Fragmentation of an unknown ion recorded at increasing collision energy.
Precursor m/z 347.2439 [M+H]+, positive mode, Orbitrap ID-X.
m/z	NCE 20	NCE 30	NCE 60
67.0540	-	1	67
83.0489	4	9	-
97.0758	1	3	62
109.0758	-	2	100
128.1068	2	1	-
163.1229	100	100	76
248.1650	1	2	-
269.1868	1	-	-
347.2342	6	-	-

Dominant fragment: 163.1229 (C10H15N2+) at low energy, 109.0758 (C6H9N2+) at high energy.
{"formula": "C19H30N4O2", "smiles": "Cn1cc(CN2CCN(C(=O)C3CCCO3)CC2)c(C2CCCC2)n1"}
